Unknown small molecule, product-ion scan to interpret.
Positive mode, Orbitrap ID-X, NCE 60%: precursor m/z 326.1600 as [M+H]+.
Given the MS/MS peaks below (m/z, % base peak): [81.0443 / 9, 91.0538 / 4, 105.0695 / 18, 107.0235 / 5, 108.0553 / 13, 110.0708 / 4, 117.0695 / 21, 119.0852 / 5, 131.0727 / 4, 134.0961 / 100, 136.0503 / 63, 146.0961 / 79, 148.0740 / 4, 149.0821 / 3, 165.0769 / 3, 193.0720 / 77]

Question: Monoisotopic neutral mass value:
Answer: 325.1539
Question: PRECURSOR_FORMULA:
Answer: C17H20N5O2+
Question: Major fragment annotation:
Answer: 193.0720 C8H9N4O2+; 146.0961 C10H12N+; 134.0961 C9H12N+
Question: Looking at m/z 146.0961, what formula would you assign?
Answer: C10H12N+
Question: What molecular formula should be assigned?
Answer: C17H19N5O2
Question: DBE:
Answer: 11
Question: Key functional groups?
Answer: tertiary amine; benzene ring; imidazole; pyrimidine
Question: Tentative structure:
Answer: Cn1c(=O)c2[nH]c(CN3CCc4ccccc4C3)nc2n(C)c1=O
Question: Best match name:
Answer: 8-(3,4-dihydroisoquinolin-2(1H)-ylmethyl)-1,3-dimethyl-3,9-dihydro-1H-purine-2,6-dione
